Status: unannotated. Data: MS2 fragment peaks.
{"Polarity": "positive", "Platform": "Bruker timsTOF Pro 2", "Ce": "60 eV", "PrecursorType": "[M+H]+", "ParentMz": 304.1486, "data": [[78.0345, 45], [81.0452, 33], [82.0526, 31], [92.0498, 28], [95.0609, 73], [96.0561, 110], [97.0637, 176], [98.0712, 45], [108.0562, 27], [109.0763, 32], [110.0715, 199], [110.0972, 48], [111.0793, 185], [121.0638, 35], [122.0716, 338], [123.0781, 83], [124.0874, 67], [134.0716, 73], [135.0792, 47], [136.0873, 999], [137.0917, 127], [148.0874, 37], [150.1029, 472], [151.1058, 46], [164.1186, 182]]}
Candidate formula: C16H21N3OS. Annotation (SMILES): COc1ccccc1SCc1nnc2n1CCCCCC2. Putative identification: 3-{[(2-methoxyphenyl)sulfanyl]methyl}-5H,6H,7H,8H,9H,10H-[1,2,4]triazolo[4,3-a]azocine.
